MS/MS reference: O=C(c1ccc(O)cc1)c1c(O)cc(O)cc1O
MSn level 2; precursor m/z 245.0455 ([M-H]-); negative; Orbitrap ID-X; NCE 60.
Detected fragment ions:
(41.0028,49)  (63.0235,223)  (65.0027,489)  (83.0133,199)  (93.0340,1000)  (107.0132,228)  (117.0339,23)  (151.0029,84)  (161.0237,29)
